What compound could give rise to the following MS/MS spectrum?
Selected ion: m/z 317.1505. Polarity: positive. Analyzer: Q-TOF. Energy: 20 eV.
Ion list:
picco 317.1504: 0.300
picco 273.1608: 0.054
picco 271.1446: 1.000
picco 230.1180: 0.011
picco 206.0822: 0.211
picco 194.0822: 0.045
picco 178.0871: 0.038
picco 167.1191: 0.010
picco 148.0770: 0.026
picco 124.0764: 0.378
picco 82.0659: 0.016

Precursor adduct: [M+H]+
Mass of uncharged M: 316.1423
What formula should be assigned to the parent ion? C17H21N2O4+
What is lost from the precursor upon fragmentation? CO2 (carbon dioxide) to 273.1608; CH2O2 (formic acid (or H2O + CO)) to 271.1446
Molecular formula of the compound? C17H20N2O4
Can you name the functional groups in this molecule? carboxylic acid; tertiary amine; benzene ring
Annotation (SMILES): CC(C)c1cnc(CN2CCOc3ccccc3C2C(=O)O)o1
